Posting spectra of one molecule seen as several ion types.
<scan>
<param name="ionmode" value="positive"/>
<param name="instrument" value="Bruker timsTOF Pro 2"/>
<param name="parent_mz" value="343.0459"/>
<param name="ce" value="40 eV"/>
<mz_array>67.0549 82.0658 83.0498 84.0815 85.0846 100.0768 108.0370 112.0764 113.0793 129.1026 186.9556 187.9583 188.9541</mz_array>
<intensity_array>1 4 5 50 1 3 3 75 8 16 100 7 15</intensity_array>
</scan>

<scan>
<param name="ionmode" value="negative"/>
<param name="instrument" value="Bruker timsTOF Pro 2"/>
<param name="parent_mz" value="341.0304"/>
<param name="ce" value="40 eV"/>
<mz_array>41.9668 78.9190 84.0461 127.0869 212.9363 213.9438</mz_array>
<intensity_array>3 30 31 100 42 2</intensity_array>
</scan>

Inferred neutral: 342.0386 from 343.0459 as [M+H]+, 342.0377 from 341.0304 as [M-H]-
- Formula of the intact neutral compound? C14H16BrFN2O2
- Formula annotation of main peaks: from the [M+H]+ precursor, 186.9556 C7H5BrF+, 129.1026 C6H13N2O+, 112.0764 C6H10NO+, 84.0815 C5H10N+, 83.0498 C5H7O+
- Structure, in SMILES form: CC1CN(C(=O)Cc2cc(F)ccc2Br)CC1C(N)=O
